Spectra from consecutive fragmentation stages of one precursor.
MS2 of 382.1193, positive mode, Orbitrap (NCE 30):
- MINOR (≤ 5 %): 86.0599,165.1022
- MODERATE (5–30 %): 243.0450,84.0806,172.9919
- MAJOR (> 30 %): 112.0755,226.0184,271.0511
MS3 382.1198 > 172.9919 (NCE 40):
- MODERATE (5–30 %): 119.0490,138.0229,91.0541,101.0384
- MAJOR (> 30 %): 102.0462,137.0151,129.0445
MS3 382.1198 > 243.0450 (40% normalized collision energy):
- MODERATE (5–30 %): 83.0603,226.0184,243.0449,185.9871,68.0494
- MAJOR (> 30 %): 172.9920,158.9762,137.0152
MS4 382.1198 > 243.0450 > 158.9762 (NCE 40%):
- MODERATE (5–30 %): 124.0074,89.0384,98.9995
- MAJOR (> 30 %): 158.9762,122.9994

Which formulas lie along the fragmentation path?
C17H22Cl2N5O+ -(C9H15N5O)-> C8H7Cl2+
ADDUCT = [M+H]+
FORMULA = C17H21Cl2N5O
SMILES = O=C(NCc1cn(CCc2cc(Cl)ccc2Cl)nn1)C1CCNCC1
